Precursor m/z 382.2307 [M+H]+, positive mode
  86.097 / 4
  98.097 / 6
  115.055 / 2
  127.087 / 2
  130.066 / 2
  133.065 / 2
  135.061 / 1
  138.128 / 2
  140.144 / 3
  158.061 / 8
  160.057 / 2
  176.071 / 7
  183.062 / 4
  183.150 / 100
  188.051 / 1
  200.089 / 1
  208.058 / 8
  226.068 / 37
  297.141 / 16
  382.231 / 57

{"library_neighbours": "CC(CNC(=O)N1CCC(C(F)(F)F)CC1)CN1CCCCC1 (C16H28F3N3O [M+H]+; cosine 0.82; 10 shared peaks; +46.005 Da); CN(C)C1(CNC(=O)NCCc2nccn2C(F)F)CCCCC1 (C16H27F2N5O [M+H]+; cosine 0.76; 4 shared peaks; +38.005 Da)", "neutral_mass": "381.2228", "candidate_formulas": "C13H29F2N9S (-0.1 ppm), C20H29F2N3O2 (+1.7 ppm), C14H31N5O7 (+2.8 ppm), C12H28FN9O4 (-3.7 ppm), C13H32N7O4P (-5.0 ppm); 38 CHNOPSFCl formulas within 10 ppm", "formula": "C20H29F2N3O2", "precursor_ion": "C20H30F2N3O2+", "fragments": "297.141 C15H19F2N2O2+, 226.068 C11H10F2NO2+, 208.058 C11H8F2NO+, 183.150 C10H19N2O+, 183.062 C10H9F2O+, 176.071 C10H10NO2+, 98.097 C6H12N+, 86.097 C5H12N+", "groups": "tertiary amine, urea, benzene ring, piperidine", "name": "7-(difluoromethoxy)-N-[2-methyl-3-(piperidin-1-yl)propyl]-1,2,3,4-tetrahydroisoquinoline-2-carboxamide", "smiles": "CC(CNC(=O)N1CCc2ccc(OC(F)F)cc2C1)CN1CCCCC1", "instrument": "Bruker timsTOF Pro 2", "collision_energy": "stepped 20/40/60 eV", "ccs": "189.6"}
